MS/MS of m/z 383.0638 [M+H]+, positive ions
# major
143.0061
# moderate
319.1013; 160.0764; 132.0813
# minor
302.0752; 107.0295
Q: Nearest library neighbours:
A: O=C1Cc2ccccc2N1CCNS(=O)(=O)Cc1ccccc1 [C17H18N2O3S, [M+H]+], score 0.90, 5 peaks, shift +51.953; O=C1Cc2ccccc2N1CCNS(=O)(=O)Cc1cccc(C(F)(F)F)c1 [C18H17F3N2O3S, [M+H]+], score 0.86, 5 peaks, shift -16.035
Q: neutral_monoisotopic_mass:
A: 382.0554
Q: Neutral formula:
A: C17H16ClFN2O3S
Q: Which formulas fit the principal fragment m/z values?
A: 143.0061 C7H5ClF+, 132.0813 C9H10N+, 107.0295 C7H4F+
Q: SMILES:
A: O=C1Cc2ccccc2N1CCNS(=O)(=O)Cc1cc(Cl)ccc1F
Q: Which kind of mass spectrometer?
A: Bruker timsTOF Pro 2
Q: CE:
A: stepped 20/40/60 eV
Q: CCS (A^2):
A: 182.6
